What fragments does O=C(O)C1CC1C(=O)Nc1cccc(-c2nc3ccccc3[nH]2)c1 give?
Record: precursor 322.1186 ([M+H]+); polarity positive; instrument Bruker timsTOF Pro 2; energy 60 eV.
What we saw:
m 5–30 %: m/z 192.069 [C13H8N2+] 209.095
s > 30 %: m/z 92.050 [C6H6N+] 181.077 182.084 193.076 [C13H9N2+] 210.103 [C13H12N3+] 236.083 [C14H10N3O+]
CCS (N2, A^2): 179.5
